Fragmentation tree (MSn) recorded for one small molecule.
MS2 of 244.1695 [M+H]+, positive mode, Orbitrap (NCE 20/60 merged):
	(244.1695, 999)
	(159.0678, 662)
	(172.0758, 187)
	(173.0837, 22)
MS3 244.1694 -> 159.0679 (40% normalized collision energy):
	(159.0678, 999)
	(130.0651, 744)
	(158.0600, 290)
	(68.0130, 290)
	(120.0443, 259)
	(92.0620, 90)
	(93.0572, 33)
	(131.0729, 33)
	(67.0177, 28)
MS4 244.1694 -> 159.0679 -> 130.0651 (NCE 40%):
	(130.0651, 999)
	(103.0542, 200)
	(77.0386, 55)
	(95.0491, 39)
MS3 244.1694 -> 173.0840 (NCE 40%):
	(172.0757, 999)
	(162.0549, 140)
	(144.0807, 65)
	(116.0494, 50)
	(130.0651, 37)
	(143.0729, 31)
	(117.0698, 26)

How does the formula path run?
C16H22NO+ -(C6H13)-> C10H9NO+ -(CHO)-> C9H8N+
C16H22NO+ -(C5H11)-> C11H11NO+
What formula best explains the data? C16H21NO. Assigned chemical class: Organoheterocyclic compounds > Quinolines and derivatives. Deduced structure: CCCCCCCc1cc(=O)c2ccccc2[nH]1. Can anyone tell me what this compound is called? 2-heptylquinolin-4(1H)-one. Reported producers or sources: Ruta graveolens, Pseudomonas aeruginosa.
